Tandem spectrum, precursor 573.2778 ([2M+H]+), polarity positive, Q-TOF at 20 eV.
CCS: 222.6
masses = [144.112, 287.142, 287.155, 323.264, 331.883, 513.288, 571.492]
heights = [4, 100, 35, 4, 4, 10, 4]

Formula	C13H22N2O3S
